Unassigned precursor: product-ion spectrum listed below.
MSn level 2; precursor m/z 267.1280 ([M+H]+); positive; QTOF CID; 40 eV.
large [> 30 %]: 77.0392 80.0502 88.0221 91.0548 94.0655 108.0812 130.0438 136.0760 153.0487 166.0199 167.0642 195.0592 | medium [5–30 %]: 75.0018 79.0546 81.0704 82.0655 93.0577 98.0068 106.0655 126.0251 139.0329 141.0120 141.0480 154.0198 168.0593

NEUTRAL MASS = 266.1201
PRECURSOR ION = C12H19N4OS+
FRAGMENTS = 130.0438 C4H8N3S+; 108.0812 C7H10N+; 91.0548 C7H7+
FORMULA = C12H18N4OS
RDBE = 6
GROUPS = lactam
SMILES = CCc1nsc(NC2CCC(=O)NC2C2CC2)n1
NAME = 6-cyclopropyl-5-[(3-ethyl-1,2,4-thiadiazol-5-yl)amino]piperidin-2-one
